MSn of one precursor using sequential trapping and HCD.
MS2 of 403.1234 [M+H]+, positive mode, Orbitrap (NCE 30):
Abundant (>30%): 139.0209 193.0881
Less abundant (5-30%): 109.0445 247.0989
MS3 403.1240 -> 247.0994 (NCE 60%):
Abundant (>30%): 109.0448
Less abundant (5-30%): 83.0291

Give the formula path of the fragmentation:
C19H20FN4O3S+ -(C7H8O2S)-> C12H12FN4O+
Formula: C19H19FN4O3S
Smiles: Cc1ccc(S(=O)(=O)CCC(=O)Nc2ncn(Cc3cccc(F)c3)n2)cc1
